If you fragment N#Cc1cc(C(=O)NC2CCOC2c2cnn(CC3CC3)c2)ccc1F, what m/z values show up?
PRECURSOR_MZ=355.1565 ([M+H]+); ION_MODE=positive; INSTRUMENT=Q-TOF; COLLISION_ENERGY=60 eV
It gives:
peak_list <- data.frame(m_z = c(80.0499, 81.0448, 92.0496, 100.0185, 107.0610, 119.0607, 120.0249, 148.0200, 148.0315),
  intensity = c(2, 7, 3, 13, 3, 4, 69, 100, 23))
